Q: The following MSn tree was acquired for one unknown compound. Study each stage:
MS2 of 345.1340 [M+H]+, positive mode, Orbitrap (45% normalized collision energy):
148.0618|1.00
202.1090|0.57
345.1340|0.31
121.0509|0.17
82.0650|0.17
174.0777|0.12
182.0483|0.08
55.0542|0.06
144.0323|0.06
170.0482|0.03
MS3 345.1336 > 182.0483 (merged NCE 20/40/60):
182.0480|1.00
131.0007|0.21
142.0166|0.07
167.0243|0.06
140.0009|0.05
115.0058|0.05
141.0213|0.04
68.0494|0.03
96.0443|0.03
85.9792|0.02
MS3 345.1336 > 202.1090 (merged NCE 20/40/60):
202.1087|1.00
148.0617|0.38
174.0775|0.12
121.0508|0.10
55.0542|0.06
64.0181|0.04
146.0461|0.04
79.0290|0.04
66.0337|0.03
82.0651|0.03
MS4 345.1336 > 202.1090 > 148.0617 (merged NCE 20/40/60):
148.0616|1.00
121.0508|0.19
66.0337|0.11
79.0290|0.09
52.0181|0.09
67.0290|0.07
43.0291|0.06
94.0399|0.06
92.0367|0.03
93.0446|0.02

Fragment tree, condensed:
C15H18ClN8+ -(C7H9N5)-> C8H9ClN3+
C15H18ClN8+ -(C5H6ClN3)-> C10H12N5+ -(C4H6)-> C6H6N5+
Molecular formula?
C15H17ClN8
Proposed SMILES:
CN(c1ncc(Cl)cn1)C1CCN(c2ccc3nncn3n2)CC1
